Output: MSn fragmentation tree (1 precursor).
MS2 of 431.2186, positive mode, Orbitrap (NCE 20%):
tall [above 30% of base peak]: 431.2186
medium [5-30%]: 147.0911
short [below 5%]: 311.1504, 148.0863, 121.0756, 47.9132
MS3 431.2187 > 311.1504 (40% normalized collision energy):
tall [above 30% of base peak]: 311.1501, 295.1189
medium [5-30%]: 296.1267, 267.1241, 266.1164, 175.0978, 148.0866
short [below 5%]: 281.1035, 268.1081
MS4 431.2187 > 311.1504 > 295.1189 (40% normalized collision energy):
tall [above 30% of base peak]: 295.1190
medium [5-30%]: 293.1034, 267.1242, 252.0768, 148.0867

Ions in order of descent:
C24H27N6O2+ -(C7H8N2)-> C17H19N4O2+ -(CH4)-> C16H15N4O2+
Q: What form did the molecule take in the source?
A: [M+H]+
Q: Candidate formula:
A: C24H26N6O2
Q: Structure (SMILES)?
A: c1(N2CCN(c3cc(C)nc4cc(-c5ccc(OC)c(OC)c5)nn34)CC2)ccccn1
